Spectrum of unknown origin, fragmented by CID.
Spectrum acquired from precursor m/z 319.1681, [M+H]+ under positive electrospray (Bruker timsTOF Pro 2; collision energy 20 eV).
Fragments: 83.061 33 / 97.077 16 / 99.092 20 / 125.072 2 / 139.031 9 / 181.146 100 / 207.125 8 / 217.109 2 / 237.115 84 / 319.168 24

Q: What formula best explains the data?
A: C15H19FN6O
Q: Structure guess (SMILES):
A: CN1CCN(C(=O)Nc2ccncc2F)CC1c1nccn1C
